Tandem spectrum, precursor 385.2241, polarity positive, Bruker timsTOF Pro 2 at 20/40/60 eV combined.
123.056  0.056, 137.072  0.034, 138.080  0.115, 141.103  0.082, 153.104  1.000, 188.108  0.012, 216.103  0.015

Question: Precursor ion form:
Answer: [M+H]+
Question: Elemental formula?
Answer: C21H28N4O3
Question: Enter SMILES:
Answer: CCc1nn(C)c(OC)c1CNC(=O)C1CCCN1C(=O)Cc1ccccc1
Question: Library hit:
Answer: N-[(3-ethyl-5-methoxy-1-methyl-1H-pyrazol-4-yl)methyl]-1-(2-phenylacetyl)pyrrolidine-2-carboxamide
